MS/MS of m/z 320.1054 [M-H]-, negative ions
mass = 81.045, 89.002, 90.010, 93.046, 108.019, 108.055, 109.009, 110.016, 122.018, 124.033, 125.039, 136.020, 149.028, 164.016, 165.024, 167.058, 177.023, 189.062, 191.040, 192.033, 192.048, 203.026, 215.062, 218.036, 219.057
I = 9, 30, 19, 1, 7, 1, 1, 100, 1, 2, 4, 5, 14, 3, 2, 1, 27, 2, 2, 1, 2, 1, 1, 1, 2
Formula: C15H16FN3O4
Smiles: COc1cc(C(=O)Nc2cnn(C(C)(C)C(=O)O)c2)ccc1F
Instrument: Bruker timsTOF Pro 2
Collision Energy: 60 eV
Ccs: 180.8
